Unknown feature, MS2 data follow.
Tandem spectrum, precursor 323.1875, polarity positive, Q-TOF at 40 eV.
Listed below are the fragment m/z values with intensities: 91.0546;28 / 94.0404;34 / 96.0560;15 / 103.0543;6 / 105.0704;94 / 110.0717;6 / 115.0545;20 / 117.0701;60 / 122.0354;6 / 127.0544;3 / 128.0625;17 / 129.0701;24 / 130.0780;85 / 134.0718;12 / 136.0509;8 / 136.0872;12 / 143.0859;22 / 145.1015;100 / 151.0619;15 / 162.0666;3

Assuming [M+H]+, subtracting the adduct gives 323.1875 - 1.0073 = 322.1802 Da for the neutral.
24 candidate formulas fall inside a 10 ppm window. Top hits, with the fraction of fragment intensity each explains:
C16H23FN4O2 -0.9 ppm, 100%
C19H22N4O +2.7 ppm, 100%
C19H30S2 +4.1 ppm, 80%
C12H19FN10 +7.5 ppm, 94%
C16H26N4OS -7.8 ppm, 100%
Result: C19H22N4O (+2.7 ppm, RDBE 11). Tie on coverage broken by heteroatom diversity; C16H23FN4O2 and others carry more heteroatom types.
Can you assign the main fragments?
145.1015 C11H13+, loss of C8H10N4O
130.0780 C10H10+, loss of C9H13N4O
117.0701 C9H9+, loss of C10H14N4O
105.0704 C8H9+, loss of C11H14N4O
94.0404 C4H4N3+, loss of C15H19NO
What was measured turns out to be Cc1ccccc1C1CC(N(C(=O)c2nccnc2N)C2CC2)C1, i.e. C19H22N4O.
Closely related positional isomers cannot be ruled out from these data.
